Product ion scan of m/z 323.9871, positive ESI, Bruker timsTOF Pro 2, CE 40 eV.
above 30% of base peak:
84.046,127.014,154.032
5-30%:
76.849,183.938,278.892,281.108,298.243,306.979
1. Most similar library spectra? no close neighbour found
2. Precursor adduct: [M+H]+
3. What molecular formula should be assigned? C13H10BrNO4
4. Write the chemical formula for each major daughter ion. 84.046 C4H6NO+
5. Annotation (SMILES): c1c(C(=O)Nc2ccc(C)c(C(=O)O)c2)coc1Br
6. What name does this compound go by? 5-(5-bromofuran-3-amido)-2-methylbenzoic acid
